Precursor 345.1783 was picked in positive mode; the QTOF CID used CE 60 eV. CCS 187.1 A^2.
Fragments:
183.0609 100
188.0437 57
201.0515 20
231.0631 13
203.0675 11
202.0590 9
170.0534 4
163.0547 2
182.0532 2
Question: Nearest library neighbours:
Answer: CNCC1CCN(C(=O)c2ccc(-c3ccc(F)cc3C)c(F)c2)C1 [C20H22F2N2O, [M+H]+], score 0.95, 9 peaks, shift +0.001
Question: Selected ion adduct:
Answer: [M+H]+
Question: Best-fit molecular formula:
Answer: C20H22F2N2O
Question: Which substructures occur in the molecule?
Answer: amide; primary amine; benzene ring; piperidine; aryl fluoride
Question: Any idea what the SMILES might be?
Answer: Cc1cc(F)ccc1-c1ccc(C(=O)N2CCC(N)CC2C)cc1F
